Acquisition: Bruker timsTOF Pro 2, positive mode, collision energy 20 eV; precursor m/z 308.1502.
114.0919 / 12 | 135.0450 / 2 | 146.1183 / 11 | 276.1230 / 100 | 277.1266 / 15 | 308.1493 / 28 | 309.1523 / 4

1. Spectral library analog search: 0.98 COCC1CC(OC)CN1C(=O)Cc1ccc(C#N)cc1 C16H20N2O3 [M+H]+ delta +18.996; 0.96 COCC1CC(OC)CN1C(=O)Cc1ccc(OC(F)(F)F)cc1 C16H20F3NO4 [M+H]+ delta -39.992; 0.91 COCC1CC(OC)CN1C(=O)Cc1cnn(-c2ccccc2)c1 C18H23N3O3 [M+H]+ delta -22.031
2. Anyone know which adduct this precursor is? [M+H]+
3. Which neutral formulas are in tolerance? C9H19ClFN9 (-2.2 ppm), C16H21NO5 (+3.1 ppm), C14H18FN5O2 (-5.0 ppm), C9H21F4N5S (-8.0 ppm); 23 CHNOPSFCl formulas within 10 ppm
4. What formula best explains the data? C16H21NO5
5. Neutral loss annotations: CH4O (methanol) to 276.1230
6. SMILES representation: COCC1CC(OC)CN1C(=O)Cc1ccc(C(=O)O)cc1
